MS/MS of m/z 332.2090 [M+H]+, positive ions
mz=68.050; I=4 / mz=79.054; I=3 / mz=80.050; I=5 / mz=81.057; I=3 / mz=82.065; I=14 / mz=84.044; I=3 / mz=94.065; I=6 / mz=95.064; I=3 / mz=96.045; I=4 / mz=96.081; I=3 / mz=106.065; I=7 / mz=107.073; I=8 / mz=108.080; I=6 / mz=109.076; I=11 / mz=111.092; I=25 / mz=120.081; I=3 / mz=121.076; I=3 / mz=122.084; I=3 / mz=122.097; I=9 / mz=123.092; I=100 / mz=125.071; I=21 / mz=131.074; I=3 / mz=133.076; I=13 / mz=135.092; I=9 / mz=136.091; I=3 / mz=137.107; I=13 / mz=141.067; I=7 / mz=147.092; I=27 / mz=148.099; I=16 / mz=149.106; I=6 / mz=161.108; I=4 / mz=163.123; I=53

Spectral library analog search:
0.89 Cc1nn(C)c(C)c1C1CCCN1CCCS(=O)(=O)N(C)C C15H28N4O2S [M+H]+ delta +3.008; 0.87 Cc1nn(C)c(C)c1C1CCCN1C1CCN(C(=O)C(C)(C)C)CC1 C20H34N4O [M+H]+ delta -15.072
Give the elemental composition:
C17H25N5O2
Note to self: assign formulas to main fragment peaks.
163.123 C10H15N2+; 147.092 C9H11N2+; 125.071 C6H9N2O+; 123.092 C7H11N2+; 111.092 C6H11N2+
How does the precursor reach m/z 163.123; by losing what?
C7H11N3O2
Annotated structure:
Cc1nn(C)c(C)c1C1CCCN1Cc1cc(=O)n(C)c(=O)n1C
Instrument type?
Bruker timsTOF Pro 2
Collision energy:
60 eV
CCS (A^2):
168.8
